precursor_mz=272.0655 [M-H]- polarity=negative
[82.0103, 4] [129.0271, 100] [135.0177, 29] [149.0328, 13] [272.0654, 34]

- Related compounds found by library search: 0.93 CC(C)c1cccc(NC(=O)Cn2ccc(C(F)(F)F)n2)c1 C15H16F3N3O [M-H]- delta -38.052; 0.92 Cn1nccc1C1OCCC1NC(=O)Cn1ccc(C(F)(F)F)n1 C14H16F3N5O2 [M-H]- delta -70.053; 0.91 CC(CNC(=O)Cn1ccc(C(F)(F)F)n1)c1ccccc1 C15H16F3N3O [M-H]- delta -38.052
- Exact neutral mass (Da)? 273.0725
- Formula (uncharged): C11H10F3N3O2
- Please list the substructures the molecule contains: amide, furan, pyrazole, trifluoromethyl
- Tentative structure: O=C(Cn1ccc(C(F)(F)F)n1)NCc1ccco1
- Which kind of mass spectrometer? Bruker timsTOF Pro 2
- CE: stepped 20/40/60 eV
- CCS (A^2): 168.2
